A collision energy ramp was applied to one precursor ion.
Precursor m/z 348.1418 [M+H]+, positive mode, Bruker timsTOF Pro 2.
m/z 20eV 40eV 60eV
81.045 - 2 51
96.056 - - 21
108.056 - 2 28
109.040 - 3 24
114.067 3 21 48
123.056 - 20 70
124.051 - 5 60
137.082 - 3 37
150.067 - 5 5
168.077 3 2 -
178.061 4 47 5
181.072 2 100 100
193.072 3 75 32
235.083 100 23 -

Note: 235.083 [C10H11N4O3+] is the top peak at low CE, replaced by 181.072 [C7H9N4O2+] once the energy is high.
Question: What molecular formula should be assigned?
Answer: C14H17N7O4
Question: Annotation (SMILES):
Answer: COc1cc(NC(=O)CCn2cnc3c2c(=O)n(C)c(=O)n3C)n[nH]1
Question: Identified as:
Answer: 3-(1,3-dimethyl-2,6-dioxo-2,3,6,7-tetrahydro-1H-purin-7-yl)-N-(5-methoxy-1H-pyrazol-3-yl)propanamide
